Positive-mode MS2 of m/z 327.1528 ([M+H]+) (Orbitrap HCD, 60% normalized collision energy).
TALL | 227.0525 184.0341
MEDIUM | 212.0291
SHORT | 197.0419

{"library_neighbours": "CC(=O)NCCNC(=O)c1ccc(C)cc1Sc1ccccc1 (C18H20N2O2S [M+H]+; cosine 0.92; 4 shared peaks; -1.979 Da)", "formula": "C19H22N2OS", "fragments": "227.0525 C14H11OS+; 212.0291 C13H8OS+; 184.0341 C12H8S+", "smiles": "C1CN(C(=O)c2ccccc2Sc2ccc(C)cc2)CCN1C"}
